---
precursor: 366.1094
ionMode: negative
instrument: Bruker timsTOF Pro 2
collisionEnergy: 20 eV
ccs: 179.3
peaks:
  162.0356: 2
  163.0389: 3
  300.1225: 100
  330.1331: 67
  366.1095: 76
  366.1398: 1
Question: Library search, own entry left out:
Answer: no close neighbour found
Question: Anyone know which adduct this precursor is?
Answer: [M+Cl]-
Question: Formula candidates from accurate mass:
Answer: C11H26FN3O3S2 (+0.1 ppm), C16H20F3NO3 (+1.4 ppm), C13H21F4NO4 (-2.0 ppm), C12H27Cl2N3O3 (-8.9 ppm); 48 CHNOPSFCl formulas within 10 ppm
Question: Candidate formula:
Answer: C16H20F3NO3
Question: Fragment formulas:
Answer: 330.1331 C16H19F3NO3-, 300.1225 C15H17F3NO2-
Question: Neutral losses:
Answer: ClH (hydrogen chloride) to 330.1331
Question: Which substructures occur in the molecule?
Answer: amide; alcohol; benzene ring; trifluoromethyl
Question: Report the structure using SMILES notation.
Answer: O=C(NC(CO)c1ccccc1C(F)(F)F)C1(O)CCCCC1
Question: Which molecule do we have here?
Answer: 1-hydroxy-N-{2-hydroxy-1-[2-(trifluoromethyl)phenyl]ethyl}cyclohexane-1-carboxamide
